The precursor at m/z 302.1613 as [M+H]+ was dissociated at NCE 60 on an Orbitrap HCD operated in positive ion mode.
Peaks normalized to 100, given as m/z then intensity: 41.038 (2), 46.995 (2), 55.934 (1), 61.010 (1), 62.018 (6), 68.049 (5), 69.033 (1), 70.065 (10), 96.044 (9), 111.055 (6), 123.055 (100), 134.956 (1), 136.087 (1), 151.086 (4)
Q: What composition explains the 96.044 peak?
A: C5H6NO+
Q: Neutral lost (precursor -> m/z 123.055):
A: C9H13N3O
Q: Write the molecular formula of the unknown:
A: C15H19N5O2
Q: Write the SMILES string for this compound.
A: Cc1ccc(OC2CCN(C(=O)c3c(C)n[nH]c3C)C2)nn1
